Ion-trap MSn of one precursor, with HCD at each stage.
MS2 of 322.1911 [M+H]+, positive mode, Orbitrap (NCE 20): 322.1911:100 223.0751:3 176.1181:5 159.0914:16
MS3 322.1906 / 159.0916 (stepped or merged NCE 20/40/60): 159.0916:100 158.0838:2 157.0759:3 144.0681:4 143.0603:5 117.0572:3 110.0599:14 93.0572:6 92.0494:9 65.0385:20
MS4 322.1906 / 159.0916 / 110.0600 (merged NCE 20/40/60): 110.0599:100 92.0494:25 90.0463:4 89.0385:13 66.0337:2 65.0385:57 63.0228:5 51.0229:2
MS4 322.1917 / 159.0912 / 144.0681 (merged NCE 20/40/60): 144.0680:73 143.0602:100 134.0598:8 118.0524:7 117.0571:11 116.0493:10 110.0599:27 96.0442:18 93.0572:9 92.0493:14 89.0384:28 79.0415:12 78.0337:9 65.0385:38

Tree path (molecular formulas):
C20H24N3O+, minus C10H13NO gives C10H11N2+, minus CH3 gives C9H8N2+
Which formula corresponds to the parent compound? C20H23N3O. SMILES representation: Cc1cccn2cc(CCNC(=O)CCCc3ccccc3)nc12.
